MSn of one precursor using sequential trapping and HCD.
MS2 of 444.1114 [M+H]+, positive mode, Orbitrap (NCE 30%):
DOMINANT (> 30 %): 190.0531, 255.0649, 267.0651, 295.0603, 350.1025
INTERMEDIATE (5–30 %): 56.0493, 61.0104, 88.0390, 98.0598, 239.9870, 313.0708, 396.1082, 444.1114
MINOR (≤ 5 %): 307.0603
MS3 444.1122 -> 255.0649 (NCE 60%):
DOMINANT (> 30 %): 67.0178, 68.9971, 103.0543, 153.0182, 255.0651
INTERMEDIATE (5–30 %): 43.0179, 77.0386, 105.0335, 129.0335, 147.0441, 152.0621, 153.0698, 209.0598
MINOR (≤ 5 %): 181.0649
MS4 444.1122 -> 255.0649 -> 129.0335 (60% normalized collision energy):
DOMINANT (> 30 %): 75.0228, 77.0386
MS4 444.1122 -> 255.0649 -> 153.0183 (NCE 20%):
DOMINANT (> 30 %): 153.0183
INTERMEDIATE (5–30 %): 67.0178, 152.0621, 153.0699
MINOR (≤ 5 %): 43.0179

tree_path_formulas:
C22H22NO7S+ -(C7H11NO3S)-> C15H11O4+
Question: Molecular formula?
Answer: C22H21NO7S
Question: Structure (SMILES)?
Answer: N(C(=O)COc1cc(O)c2c(=O)cc(-c3ccccc3)oc2c1)C(CCSC)C(=O)O
